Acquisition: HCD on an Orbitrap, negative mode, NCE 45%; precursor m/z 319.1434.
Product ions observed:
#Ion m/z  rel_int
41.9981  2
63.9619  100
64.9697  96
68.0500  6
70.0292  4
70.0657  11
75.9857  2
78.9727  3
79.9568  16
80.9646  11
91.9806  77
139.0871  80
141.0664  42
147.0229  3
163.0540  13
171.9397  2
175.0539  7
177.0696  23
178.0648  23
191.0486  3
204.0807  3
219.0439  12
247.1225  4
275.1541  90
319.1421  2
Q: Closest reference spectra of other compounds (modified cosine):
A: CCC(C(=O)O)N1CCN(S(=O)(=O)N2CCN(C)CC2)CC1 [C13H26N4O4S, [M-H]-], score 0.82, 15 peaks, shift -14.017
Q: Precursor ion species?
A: [M-H]-
Q: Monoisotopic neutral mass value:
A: 320.1518
Q: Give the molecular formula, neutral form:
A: C12H24N4O4S
Q: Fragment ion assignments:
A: 275.1541 C11H23N4O2S-, 178.0648 C5H12N3O2S-, 177.0696 C6H13N2O2S-, 141.0664 C6H9N2O2-, 139.0871 C7H11N2O-, 91.9806 CH2NO2S-, 64.9697 HO2S-, 63.9619 O2S-
Q: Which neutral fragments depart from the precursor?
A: CO2 (carbon dioxide) to 275.1541
Q: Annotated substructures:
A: carboxylic acid; tertiary amine; sulfonamide; piperazine
Q: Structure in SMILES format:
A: CC(C(=O)O)N1CCN(S(=O)(=O)N2CCN(C)CC2)CC1
Q: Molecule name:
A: 2-{4-[(4-methylpiperazin-1-yl)sulfonyl]piperazin-1-yl}propanoic acid
